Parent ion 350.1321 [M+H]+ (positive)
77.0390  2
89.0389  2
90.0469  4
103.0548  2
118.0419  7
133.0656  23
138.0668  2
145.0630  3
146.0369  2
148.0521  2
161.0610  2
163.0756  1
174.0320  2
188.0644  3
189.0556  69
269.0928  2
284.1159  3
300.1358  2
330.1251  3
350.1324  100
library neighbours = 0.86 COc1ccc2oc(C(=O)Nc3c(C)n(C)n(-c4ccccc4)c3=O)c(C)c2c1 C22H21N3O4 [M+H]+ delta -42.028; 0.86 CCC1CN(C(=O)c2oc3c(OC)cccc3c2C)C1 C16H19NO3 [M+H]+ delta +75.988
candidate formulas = C10H23ClF2N5O2P (+0.7 ppm), C10H24ClN3O8 (-1.1 ppm), C17H17F2N3O3 (+2.9 ppm), C18H24NO2PS (-4.9 ppm); 77 CHNOPSFCl formulas within 10 ppm
formula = C17H17F2N3O3
fragments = 330.1251 C17H17FN3O3+; 189.0556 C11H9O3+; 188.0644 C7H8F2N3O+
neutral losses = FH (hydrogen fluoride) to 330.1251
smiles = c1(C(=O)Nc2c(C)nn(C(F)F)c2C)oc2ccc(OC)cc2c1C
instrument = Bruker timsTOF Pro 2
collision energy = 20/40/60 eV combined
ccs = 188.3
